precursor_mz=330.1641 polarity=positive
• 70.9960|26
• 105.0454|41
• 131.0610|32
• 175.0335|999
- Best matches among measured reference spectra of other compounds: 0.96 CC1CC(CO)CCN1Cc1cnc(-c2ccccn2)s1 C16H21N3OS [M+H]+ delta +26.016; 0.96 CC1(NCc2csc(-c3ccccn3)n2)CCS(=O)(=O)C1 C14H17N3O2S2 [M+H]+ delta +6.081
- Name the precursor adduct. [M+H]+
- What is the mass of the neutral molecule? 329.1562
- Formula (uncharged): C18H23N3OS
- Assigned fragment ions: 175.0335 C9H7N2S+
- Moieties: tertiary amine, pyridine, pyrrolidine, thiazole
- Structure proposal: CCOC1CC2(CCN(Cc3cnc(-c4ccccn4)s3)C2)C1
- Which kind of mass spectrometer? Bruker timsTOF Pro 2
- Energy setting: 40 eV
- Collision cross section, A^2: 184.9
